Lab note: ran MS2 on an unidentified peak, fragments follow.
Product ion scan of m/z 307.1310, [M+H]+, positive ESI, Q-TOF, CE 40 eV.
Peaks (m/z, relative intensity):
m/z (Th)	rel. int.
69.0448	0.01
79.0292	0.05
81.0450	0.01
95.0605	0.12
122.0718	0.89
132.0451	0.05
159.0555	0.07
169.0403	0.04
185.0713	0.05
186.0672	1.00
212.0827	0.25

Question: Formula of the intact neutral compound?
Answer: C16H14N6O
Question: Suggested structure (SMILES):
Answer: c1ccc2c(c1)oc1c(NCCNc3cnccn3)ncnc12
